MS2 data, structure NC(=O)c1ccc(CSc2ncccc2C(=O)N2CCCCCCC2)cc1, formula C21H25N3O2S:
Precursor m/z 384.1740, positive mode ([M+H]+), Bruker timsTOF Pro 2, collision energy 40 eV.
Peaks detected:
**Large** 134.061 [C8H8NO+], 249.106 [C13H17N2OS+], 106.066 [C7H8N+]
**Medium** 254.028 [C14H8NO2S+], 251.105
**Small** 271.054 [C14H11N2O2S+], 226.033 [C13H8NOS+], 112.112 [C7H14N+]
CCS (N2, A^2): 190.3
